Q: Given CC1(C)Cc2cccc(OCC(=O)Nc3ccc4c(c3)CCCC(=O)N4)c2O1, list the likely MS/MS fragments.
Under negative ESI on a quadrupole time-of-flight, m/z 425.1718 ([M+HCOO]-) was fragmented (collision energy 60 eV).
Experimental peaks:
162.0952 <3>
163.0757 <100> C10H11O2-
173.0681 <3>
176.0717 <8> C10H10NO2-
215.0854 <4>
265.1002 <3> C16H13N2O2-
321.1587 <25> C20H21N2O2-
321.1671 <6>
Ion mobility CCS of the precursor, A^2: 209.9
